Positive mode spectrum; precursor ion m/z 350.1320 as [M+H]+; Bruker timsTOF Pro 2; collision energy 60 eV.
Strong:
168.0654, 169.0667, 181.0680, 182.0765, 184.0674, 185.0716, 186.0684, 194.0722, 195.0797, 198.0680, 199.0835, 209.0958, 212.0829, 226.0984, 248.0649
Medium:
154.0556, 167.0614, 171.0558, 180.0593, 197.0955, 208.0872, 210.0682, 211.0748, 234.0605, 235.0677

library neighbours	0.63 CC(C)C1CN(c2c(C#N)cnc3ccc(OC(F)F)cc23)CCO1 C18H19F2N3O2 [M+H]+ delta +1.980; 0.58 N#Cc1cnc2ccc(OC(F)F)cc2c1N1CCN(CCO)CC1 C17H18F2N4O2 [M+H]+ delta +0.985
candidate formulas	C14H24ClF4NS (-2.0 ppm), C17H17F2N3O3 (+2.7 ppm), C17H20FN3O2S (-3.7 ppm), C13H21F5NO2P (+4.9 ppm), C11H22ClF2N3O5 (+8.9 ppm); 75 CHNOPSFCl formulas within 10 ppm
formula	C17H17F2N3O3
groups	alcohol, nitrile, benzene ring, pyridine, morpholine
smiles	FC(F)Oc1ccc2ncc(C#N)c(N3CC(C)OC(CO)C3)c2c1
